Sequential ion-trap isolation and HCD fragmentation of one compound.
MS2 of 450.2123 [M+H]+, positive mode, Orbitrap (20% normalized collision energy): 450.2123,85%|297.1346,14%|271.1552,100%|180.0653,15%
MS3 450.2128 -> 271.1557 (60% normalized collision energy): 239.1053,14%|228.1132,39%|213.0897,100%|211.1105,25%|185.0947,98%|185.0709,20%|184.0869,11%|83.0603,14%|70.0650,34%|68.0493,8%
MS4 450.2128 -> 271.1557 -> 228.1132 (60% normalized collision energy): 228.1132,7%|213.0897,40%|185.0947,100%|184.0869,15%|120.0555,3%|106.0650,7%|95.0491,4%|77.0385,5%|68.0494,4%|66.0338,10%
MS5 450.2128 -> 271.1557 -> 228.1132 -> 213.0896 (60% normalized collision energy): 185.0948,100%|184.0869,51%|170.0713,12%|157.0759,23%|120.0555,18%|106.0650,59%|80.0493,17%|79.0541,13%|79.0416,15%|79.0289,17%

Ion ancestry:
C24H28N5O4+ -(C9H9NO3)-> C15H19N4O+ -(C2H5N)-> C13H14N3O+ -(CH3)-> C12H11N3O+
FORMULA: C24H27N5O4
SMILES: COc1ccc(-c2ccc(N3CCN(C(=O)Nc4cc(OC)cc(OC)c4)CC3)nn2)cc1
